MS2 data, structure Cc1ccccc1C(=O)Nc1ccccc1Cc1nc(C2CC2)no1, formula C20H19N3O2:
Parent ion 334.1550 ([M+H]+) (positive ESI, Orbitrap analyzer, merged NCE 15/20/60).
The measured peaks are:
strong (>30%): 91.0538 [C7H7+] 119.0490 [C8H7O+]
medium (5-30%): 109.0644 334.1556 [C20H20N3O2+]
